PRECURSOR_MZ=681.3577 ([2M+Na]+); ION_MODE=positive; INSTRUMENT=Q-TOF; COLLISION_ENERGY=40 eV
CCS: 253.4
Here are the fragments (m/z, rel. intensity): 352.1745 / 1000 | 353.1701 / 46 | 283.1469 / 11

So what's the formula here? C17H23N5O2
What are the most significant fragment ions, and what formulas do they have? 352.1745 C17H23N5NaO2+
